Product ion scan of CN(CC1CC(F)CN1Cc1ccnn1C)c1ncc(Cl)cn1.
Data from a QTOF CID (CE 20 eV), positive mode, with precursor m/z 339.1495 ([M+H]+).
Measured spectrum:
mzs = [95.0610,156.0329,196.1248,339.1502]
intensities = [68,2,43,100]
